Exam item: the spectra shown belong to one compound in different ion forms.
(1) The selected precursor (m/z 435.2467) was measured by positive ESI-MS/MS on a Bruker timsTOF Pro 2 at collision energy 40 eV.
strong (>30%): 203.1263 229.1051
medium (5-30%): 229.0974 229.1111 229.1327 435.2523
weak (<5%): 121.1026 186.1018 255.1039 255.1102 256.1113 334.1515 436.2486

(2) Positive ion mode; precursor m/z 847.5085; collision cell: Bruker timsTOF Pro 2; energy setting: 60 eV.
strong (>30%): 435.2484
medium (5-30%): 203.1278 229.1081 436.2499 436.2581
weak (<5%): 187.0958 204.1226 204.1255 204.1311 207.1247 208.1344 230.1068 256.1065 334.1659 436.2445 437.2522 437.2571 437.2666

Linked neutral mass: 412.2575 from 435.2467 as [M+Na]+; 412.2596 from 847.5085 as [2M+Na]+
FORMULA: C22H32N6O2
FRAGMENTS: from the [2M+Na]+ precursor, 435.2484 C22H32N6NaO2+, 207.1247 C10H15N4O+
SMILES: CCN(CC)C(=O)C(NC(=O)NCCc1nnc2n1CCCCC2)c1ccccc1
